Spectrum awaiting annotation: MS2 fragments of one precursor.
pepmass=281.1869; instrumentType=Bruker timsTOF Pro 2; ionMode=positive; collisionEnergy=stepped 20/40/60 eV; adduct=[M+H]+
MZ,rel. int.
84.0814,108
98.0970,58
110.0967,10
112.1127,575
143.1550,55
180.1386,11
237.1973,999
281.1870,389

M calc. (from [M+H]+): 281.1869 - 1.0073 = 280.1796 Da
A 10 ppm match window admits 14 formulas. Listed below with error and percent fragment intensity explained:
C15H24N2O3 +3.3 ppm, 99%
C8H21FN8O2 +8.8 ppm, 45%
C10H22F2N6O -9.6 ppm, 45%
Top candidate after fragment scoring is C15H24N2O3 at +3.3 ppm with RDBE 5.
Assign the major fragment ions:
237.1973 C14H25N2O+, loss of carbon dioxide (CO2)
143.1550 C8H19N2+, loss of C7H6O3
112.1127 C7H14N+, loss of C8H11NO3
98.0970 C6H12N+, loss of C9H13NO3
84.0814 C5H10N+, loss of C10H15NO3
What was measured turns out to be CCN1CCCC1CN(C)C(=O)C1(C(=O)O)CC=CC1, i.e. C15H24N2O3.
